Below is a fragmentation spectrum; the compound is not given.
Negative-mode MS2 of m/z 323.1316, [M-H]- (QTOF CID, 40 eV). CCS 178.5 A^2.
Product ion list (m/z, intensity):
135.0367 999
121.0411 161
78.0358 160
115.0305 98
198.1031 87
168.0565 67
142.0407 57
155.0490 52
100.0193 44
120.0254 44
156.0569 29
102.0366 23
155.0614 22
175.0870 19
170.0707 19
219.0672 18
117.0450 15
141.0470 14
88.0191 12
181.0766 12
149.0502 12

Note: [M-H]- assumed; M = 323.1316 + 1.0073 = 324.1389 Da.
A 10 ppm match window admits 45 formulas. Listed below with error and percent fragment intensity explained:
C18H17FN4O +0.7 ppm, 98%
C15H18F2N4O2 -2.8 ppm, 98%
C16H22FN2O2P -4.4 ppm, 99%
C11H14F2N10 +5.5 ppm, 100%
C13H20N6O2S +6.3 ppm, 100%
Coverage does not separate C18H17FN4O from C11H14F2N10; the formula is C18H17FN4O (+0.7 ppm, RDBE 12).
Main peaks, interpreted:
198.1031 C12H12N3-, loss of C6H4FNO
168.0565 C10H6N3-, loss of C8H10FNO
135.0367 C7H4FN2-, loss of C11H12N2O
121.0411 C6H5N2O-, loss of C12H11FN2
115.0305 C7H3N2-, loss of C11H13FN2O
Annotated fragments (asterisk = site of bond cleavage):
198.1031 *NC1CCCN(c2ccc(C#N)cc2*)C1
135.0367 *N(*)c1ccc(C#N)cc1F
121.0411 *NC(=O)c1cccnc1
With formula C18H17FN4O, the structure that explains the spectrum is N#Cc1ccc(N2CCCC(NC(=O)c3cccnc3)C2)c(F)c1.
